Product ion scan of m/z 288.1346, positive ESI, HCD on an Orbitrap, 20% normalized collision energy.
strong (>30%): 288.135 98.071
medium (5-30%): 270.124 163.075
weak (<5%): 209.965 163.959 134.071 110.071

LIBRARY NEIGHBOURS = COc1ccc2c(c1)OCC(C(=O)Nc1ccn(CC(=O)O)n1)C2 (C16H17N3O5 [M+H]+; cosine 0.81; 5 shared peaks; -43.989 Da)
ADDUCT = [M+H]+
NEUTRAL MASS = 287.1270
FORMULA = C15H17N3O3
FRAGMENTS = 270.124 C15H16N3O2+, 163.075 C10H11O2+, 98.071 C4H8N3+
SMILES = COc1ccc2c(c1)CC(C(=O)Nc1cc(C)[nH]n1)CO2
